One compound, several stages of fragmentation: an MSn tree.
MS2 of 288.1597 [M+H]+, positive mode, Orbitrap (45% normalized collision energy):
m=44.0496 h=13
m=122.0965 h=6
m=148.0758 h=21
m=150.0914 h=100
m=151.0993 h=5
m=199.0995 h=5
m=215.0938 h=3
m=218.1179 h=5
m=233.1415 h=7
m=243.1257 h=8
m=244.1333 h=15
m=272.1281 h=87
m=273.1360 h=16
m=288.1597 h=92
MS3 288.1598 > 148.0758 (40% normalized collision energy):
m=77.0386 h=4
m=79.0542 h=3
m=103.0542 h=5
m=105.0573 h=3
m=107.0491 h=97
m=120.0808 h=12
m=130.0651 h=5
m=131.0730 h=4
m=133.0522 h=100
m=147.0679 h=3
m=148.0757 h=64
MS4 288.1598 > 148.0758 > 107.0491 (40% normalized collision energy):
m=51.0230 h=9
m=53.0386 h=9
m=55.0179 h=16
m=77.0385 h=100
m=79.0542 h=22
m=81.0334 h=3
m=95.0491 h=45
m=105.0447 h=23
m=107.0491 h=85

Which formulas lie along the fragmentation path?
C17H22NO3+ -(C8H12O2)-> C9H10NO+ -(C2H3N)-> C7H7O+
{"formula": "C17H21NO3", "name": "D7-Mesembrenone", "smiles": "COc1ccc(C23CCC(=O)C=C2N(C)CC3)cc1OC"}
